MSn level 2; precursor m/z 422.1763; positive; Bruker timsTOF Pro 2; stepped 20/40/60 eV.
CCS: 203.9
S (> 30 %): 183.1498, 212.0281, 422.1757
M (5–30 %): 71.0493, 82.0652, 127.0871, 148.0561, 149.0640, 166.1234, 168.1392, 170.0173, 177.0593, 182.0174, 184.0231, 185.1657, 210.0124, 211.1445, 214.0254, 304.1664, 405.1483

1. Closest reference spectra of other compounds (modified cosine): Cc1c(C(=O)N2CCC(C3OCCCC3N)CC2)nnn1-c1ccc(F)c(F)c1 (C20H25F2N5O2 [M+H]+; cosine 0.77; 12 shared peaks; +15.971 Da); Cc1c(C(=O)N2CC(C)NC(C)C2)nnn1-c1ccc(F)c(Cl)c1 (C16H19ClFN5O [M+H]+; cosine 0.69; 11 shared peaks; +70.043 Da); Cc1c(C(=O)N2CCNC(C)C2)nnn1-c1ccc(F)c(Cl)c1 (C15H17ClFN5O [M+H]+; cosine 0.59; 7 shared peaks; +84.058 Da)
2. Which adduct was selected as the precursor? [M+H]+
3. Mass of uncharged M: 421.1681
4. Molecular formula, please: C20H25ClFN5O2
5. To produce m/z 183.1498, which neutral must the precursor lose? C10H7ClFN3O
6. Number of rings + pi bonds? 10
7. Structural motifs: amide; primary amine; benzene ring; piperidine; aryl fluoride; aryl chloride
8. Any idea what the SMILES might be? Cc1c(C(=O)N2CCC(C3OCCCC3N)CC2)nnn1-c1ccc(F)c(Cl)c1
